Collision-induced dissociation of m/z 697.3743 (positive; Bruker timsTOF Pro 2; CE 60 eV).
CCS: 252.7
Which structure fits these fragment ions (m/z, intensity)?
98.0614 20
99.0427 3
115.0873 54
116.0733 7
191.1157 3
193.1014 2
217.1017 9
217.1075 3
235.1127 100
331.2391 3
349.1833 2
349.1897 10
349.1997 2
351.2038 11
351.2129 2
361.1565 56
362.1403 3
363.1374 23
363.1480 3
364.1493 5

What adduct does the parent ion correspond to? [2M+H]+
Empirical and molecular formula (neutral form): C22H24N2O2
Candidate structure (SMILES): O=C1CCC(NC(=O)CCCc2ccc3c(c2)-c2ccccc2C3)CN1
Which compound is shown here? 4-(9H-fluoren-3-yl)-N-(6-oxopiperidin-3-yl)butanamide
